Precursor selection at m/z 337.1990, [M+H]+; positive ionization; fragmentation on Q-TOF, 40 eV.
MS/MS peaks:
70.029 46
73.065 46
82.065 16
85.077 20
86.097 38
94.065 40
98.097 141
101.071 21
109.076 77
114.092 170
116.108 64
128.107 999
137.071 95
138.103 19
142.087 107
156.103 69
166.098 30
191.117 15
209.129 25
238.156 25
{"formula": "C15H24N6O3", "smiles": "CC1(C)CN(C(=O)Cn2cc(CN3CCNC(=O)C3)nn2)CCO1"}
